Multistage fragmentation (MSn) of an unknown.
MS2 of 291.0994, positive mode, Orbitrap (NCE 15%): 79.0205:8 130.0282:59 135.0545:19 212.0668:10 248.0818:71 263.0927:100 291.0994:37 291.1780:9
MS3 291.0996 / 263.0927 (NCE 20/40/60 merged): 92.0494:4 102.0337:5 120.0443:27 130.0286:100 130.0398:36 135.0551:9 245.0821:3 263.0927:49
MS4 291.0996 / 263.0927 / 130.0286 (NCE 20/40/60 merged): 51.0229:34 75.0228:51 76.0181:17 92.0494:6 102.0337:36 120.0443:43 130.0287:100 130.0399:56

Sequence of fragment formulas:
C15H11N6O+, minus N2 gives C15H11N4O+, minus C7H7N3 gives C8H4NO+
What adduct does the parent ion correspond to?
[M+H]+
What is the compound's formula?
C15H10N6O
Assigned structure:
N#Cc1cccc(C(=O)Nc2cccc(-c3nn[nH]n3)c2)c1
